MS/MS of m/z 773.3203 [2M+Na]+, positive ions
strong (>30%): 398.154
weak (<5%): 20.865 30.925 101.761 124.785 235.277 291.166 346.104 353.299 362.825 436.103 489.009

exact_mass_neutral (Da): 375.1657
From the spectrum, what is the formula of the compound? C18H24F3NO4
Formula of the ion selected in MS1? C36H48F6N2NaO8+
Which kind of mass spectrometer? Bruker timsTOF Pro 2
Which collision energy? 40 eV
Collision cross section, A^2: 252.3
